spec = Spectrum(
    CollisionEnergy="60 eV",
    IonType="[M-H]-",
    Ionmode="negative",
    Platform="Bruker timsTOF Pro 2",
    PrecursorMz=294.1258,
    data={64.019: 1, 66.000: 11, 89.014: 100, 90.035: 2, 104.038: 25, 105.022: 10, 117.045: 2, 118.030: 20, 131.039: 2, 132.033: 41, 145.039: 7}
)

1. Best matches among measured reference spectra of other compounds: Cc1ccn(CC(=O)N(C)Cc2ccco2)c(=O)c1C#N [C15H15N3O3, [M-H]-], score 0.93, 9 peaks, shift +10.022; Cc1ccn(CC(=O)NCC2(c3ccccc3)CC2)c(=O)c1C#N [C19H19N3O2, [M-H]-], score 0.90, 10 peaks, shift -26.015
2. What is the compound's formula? C17H17N3O2
3. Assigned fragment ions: 132.033 C7H4N2O-, 118.030 C7H4NO-, 105.022 C6H3NO-, 104.038 C6H4N2-, 89.014 C5HN2-
4. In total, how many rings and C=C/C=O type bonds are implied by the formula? 11
5. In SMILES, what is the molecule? c1(C)cccc(CNC(=O)Cn2ccc(C)c(C#N)c2=O)c1
